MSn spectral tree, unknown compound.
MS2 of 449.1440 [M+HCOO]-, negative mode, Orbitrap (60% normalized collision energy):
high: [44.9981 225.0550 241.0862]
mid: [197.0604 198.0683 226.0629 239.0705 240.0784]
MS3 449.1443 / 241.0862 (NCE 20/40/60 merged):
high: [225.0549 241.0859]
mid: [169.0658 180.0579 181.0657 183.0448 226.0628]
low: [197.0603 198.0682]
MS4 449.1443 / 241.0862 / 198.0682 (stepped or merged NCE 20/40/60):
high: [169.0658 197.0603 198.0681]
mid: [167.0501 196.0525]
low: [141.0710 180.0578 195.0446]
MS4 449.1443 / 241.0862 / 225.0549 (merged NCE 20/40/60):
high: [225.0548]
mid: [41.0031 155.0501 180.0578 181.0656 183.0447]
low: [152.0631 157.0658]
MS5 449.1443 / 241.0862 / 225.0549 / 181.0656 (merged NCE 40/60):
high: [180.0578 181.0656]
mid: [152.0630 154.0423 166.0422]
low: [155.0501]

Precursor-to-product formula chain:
C22H25O10-, minus C7H12O7 gives C15H13O3-, minus C2H3O gives C13H10O2-
C22H25O10-, minus C7H12O7 gives C15H13O3-, minus CH4 gives C14H9O3-, minus CO2 gives C13H9O-
What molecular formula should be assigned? C21H24O8
Give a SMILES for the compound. COc1cc(O)cc(C=Cc2ccc(OC3OC(CO)C(O)C(O)C3O)cc2)c1
Compound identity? Pinostilbenoside
